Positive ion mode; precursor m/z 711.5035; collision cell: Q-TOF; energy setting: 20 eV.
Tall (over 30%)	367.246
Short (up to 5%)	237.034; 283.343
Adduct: [2M+Na]+
Formula: C20H32N4O
Groups: tertiary amine; aniline nitrogen; urea; benzene ring; pyrrolidine
Smiles: CCCN1CCC(CNC(=O)NCc2ccccc2N2CCCC2)C1
